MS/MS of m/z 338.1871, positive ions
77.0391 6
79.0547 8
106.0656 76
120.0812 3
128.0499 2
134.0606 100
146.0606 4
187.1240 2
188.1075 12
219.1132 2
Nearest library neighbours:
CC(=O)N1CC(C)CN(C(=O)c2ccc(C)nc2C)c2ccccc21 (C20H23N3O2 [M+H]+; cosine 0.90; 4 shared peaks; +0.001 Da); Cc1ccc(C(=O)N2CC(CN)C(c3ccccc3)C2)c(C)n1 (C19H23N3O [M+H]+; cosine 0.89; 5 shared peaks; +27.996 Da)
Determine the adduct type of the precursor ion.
[M+H]+
Formula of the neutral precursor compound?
C20H23N3O2
Which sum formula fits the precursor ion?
C20H24N3O2+
Annotated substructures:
amide; benzene ring; pyridine
Which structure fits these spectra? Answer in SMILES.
Cc1ccc(C(=O)NCCCC(=O)N2CCc3ccccc32)c(C)n1
Instrument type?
Bruker timsTOF Pro 2
Which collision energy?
40 eV
Collision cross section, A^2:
181.3
